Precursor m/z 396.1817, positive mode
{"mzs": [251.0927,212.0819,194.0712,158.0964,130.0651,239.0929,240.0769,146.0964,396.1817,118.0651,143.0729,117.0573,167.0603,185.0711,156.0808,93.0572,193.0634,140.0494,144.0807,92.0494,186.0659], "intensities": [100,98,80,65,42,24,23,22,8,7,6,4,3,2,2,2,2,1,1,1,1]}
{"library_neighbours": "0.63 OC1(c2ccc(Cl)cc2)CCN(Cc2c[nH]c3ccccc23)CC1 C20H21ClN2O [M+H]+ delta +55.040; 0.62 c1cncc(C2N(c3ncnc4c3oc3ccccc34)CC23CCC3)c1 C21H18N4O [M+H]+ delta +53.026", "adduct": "[M+H]+", "neutral_mass": "395.1746", "formula": "C24H21N5O", "fragments": "251.0927 C14H11N4O+; 212.0819 C12H10N3O+; 194.0712 C12H8N3+", "groups": "amide, pyridine", "smiles": "O=C(c1cc(-c2cnc3[nH]ccc3c2)ccn1)N1CC2(CCC2)C1c1cccnc1", "instrument": "Orbitrap ID-X", "collision_energy": "NCE 20/30/60 merged"}
